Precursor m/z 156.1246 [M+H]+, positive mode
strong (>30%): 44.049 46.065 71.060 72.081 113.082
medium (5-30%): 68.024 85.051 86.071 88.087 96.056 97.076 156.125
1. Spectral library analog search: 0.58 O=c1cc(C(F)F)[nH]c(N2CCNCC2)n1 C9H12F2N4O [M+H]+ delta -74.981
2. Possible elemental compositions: C6H13N5 (+1.5 ppm)
3. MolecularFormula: C6H13N5
4. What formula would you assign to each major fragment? 113.082 C4H9N4+; 86.071 C3H8N3+; 71.060 C3H7N2+; 46.065 C2H8N+; 44.049 C2H6N+
5. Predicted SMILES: CC1N=C(N)NC(N(C)C)=N1
6. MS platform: Orbitrap ID-X
7. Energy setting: NCE 45
